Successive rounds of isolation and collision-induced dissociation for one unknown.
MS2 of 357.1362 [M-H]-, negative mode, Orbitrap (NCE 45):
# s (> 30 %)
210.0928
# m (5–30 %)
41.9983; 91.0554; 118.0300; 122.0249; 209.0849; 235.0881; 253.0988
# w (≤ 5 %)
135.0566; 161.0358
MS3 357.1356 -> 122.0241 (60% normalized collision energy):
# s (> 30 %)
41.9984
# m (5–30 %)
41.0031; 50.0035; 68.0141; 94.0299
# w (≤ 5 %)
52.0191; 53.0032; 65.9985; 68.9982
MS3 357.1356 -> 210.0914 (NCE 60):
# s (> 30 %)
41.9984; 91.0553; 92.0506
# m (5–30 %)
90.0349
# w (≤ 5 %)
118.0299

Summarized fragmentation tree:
C21H17N4O2- -(C7H5N3O)-> C14H12NO-
Q: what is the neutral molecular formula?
C21H18N4O2
Give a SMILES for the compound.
Cc1cccc(C(=O)Nc2ccc(C(=O)NN=Cc3cccnc3)cc2)c1
